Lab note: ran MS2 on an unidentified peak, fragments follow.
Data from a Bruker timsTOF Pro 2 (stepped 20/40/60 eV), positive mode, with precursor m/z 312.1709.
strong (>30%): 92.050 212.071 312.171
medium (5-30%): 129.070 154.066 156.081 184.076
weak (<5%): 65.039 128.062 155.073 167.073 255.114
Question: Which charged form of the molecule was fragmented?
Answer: [M+H]+
Question: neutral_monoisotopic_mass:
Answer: 311.1634
Question: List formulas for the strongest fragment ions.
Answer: 212.071 C13H10NO2+, 184.076 C12H10NO+, 156.081 C11H10N+, 154.066 C11H8N+, 92.050 C6H6N+
Question: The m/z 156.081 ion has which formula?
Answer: C11H10N+
Question: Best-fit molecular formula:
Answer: C18H21N3O2
Question: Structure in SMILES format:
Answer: n1cccc(COc2cccc(C(=O)N3CCNC(C)C3)c2)c1
